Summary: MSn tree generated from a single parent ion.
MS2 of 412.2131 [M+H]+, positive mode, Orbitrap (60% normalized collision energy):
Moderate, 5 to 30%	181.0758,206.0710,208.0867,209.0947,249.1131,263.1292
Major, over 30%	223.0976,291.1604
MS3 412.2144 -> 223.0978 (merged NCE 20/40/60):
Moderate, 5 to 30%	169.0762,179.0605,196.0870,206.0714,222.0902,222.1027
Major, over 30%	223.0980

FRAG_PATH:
C25H26N5O+ -(C12H15NO)-> C13H11N4+
Formula	C25H25N5O
Smiles	O=C(Cn1cc(-c2ccccc2)c2ncnc(N3CCCCC3)c21)Nc1ccccc1
Name	N-PHENYL-2-[7-PHENYL-4-(PIPERIDIN-1-YL)-5H-PYRROLO[3,2-D]PYRIMIDIN-5-YL]ACETAMIDE
